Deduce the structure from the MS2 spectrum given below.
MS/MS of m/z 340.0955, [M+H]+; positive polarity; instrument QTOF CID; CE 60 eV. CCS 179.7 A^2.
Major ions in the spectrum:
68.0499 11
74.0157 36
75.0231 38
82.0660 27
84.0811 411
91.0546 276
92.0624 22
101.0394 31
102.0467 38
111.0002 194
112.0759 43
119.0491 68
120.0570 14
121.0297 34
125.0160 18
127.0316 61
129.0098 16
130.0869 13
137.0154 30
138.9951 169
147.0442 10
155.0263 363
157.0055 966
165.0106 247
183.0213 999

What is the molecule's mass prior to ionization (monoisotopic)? 339.0874
Formula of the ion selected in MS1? C16H19ClNO5+
MS2 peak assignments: 183.0213 C9H8ClO2+, 157.0055 C7H6ClO2+, 155.0263 C8H8ClO+, 91.0546 C7H7+, 84.0811 C5H10N+
Formula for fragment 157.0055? C7H6ClO2+
What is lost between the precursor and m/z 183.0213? C7H11NO3
Which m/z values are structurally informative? 91.0546 = benzyl/tropylium
Which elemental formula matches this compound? C16H18ClNO5
Rings/DBs: 8
Functional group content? carboxylic acid; amide; benzene ring; pyrrolidine; aryl chloride
Write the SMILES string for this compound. CC1(C(=O)O)CCN(C(=O)Cc2cc(Cl)c3c(c2)OCCO3)C1
Common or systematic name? 1-[2-(8-chloro-2,3-dihydro-1,4-benzodioxin-6-yl)acetyl]-3-methylpyrrolidine-3-carboxylic acid
